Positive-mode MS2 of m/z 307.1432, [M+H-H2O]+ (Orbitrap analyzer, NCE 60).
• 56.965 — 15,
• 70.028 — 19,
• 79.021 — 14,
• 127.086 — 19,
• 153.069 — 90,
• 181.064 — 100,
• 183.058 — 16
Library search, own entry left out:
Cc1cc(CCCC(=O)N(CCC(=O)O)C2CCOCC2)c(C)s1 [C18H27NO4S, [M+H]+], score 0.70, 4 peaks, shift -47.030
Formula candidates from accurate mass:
C12H17FN8O2 (+2.0 ppm), C19H20N2O3 (-2.8 ppm), C12H20N8OS (-4.9 ppm); 22 CHNOPSFCl formulas within 5 ppm
Molecular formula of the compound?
C19H20N2O3
Which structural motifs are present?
carboxylic acid; amide; tertiary amine; benzene ring; piperazine
Suggested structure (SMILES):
O=C(c1ccccc1-c1ccccc1C(=O)O)N1CCN(C)CC1
